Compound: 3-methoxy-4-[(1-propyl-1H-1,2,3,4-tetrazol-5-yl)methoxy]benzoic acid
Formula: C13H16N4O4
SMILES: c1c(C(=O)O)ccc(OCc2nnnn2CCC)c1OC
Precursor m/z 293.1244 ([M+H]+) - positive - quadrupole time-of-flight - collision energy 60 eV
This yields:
# abundant, over 30%
165.019 166.026
# less abundant, 5 to 30%
85.052 149.024 97.029 77.039 153.019 121.029 122.036 125.024 119.013 94.042
# low abundance, up to 5%
137.024 93.034 65.039 151.039 79.055 108.021 136.016
